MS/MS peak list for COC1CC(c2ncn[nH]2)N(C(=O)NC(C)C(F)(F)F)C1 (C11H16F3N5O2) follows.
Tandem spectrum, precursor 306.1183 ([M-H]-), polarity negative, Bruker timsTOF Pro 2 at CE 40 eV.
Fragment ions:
(167.094,1.00) [C7H11N4O-]|(135.068,0.44) [C6H7N4-]|(133.052,0.11) [C6H5N4-]|(93.021,0.07) [C3HN4-]|(68.026,0.07) [C2H2N3-]|(108.058,0.04)
Ion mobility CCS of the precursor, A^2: 163.8
